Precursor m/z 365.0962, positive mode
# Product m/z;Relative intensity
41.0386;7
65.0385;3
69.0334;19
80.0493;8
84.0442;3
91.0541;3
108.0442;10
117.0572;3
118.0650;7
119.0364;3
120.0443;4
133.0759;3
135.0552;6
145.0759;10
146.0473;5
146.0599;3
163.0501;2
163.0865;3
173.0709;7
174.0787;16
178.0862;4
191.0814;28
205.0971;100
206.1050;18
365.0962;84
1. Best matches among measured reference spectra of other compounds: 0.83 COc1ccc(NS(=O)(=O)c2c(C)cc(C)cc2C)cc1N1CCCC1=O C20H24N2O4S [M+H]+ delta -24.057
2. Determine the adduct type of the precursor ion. [M+H]+
3. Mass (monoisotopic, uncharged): 364.0893
4. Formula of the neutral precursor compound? C17H17FN2O4S
5. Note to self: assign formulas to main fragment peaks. 206.1050 C11H14N2O2+; 205.0971 C11H13N2O2+; 191.0814 C10H11N2O2+; 174.0787 C10H10N2O+; 173.0709 C10H9N2O+; 145.0759 C9H9N2+; 118.0650 C8H8N+; 69.0334 C4H5O+
6. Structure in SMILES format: COc1ccc(NS(=O)(=O)c2ccccc2F)cc1N1CCCC1=O
7. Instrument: Orbitrap ID-X, MSn scans merged into one pseudo-MS2
8. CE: NCE 20/30/40/45/60 merged
